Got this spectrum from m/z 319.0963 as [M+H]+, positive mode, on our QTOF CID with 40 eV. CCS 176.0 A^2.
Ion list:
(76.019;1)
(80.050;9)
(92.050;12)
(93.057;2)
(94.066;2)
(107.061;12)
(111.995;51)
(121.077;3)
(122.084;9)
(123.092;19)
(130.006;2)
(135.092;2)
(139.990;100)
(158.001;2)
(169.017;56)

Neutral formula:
C15H15ClN4O2
Which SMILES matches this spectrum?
n1ccc(CN(C)C(=O)CNC(=O)c2ccc(Cl)cn2)cc1
